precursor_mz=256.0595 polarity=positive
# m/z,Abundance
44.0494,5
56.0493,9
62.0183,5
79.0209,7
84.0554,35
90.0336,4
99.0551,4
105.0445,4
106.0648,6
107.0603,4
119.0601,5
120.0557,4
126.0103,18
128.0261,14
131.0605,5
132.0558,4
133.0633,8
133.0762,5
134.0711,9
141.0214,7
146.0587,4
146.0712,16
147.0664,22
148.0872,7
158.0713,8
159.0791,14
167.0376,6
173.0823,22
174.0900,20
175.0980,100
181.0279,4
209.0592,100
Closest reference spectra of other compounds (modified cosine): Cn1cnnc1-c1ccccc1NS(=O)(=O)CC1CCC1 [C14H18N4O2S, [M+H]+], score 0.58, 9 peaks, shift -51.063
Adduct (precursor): [M+H]+
MolecularFormula: C9H10ClN5O2
double_bond_equivalents: 7
Class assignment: Guanidines
Molecular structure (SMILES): O=[N+]([O-])NC1=NCCN1Cc1ccc(Cl)nc1
Record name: Imidacloprid
Instrument: Orbitrap ID-X
CE: 60% (normalized)
